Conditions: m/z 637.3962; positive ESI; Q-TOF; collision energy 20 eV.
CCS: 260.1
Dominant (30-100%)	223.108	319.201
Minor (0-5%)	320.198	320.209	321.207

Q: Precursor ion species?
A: [2M+H]+
Q: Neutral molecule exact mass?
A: 318.1943
Q: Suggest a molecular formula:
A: C18H26N2O3
Q: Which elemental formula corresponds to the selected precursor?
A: C36H53N4O6+
Q: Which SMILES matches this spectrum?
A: CNC(=O)c1cccc(CNC(=O)COC2CCCCC2C)c1
